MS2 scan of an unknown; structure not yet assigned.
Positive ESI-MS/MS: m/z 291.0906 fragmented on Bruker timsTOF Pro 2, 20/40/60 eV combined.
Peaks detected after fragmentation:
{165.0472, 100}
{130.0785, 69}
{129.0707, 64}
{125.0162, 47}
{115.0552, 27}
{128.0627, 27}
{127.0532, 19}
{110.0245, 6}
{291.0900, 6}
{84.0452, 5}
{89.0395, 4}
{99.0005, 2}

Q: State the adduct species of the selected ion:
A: [M+H]+
Q: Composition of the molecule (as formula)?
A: C15H15ClN2O2
Q: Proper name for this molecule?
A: 5-methyl-N-[(1r,3r)-3-(4-chlorophenyl)cyclobutyl]-1,3-oxazole-2-carboxamide
Q: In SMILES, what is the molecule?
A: Cc1cnc(C(=O)NC2CC(c3ccc(Cl)cc3)C2)o1
